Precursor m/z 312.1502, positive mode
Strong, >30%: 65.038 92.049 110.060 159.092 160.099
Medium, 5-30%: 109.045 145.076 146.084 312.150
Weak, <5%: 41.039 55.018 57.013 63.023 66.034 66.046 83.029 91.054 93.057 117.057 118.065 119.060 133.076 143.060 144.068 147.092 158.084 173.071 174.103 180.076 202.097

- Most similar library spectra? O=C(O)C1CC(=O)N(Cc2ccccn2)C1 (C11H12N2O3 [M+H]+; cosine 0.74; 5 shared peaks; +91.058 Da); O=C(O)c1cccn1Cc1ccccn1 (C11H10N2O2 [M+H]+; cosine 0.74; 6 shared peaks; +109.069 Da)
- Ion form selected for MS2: [M+H]+
- Formulas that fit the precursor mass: C18H18FN3O (-1.5 ppm), C10H20ClF2N7 (-2.4 ppm), C20H22ClN (-3.7 ppm), C9H21N5O7 (-3.8 ppm); 15 CHNOPSFCl formulas within 5 ppm
- Which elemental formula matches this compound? C18H18FN3O
- What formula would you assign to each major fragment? 173.071 C10H9N2O+, 146.084 C9H10N2+, 145.076 C9H9N2+, 144.068 C9H8N2+, 109.045 C7H6F+
- What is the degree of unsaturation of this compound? 11
- Substructures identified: amide; benzene ring; pyridine; imidazole; aryl fluoride
- Assigned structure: Cc1ccc2nc(C)c(C(=O)N(C)Cc3ccc(F)cc3)n2c1
- Instrument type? Orbitrap ID-X, MSn scans merged into one pseudo-MS2
- Energy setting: stepped or merged NCE 20/40/45/60
